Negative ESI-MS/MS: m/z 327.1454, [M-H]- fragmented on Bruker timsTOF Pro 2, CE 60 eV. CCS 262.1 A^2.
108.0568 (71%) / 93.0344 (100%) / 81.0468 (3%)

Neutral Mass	328.1535
Formula	C17H20N4O3
Smiles	C(CN1CCN(c2ncccn2)CC1)Oc1ccccc1C(=O)O
